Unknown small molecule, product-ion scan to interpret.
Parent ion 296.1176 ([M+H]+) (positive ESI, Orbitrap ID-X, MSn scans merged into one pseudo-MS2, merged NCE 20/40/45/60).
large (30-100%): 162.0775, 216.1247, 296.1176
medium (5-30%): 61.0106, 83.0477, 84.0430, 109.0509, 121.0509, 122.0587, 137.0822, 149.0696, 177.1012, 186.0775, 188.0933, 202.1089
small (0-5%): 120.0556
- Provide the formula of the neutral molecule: C12H17N5O2S
- Translate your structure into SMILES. CS(=O)(=O)C1CN(c2cc(CCC)nc3ncnn23)C1
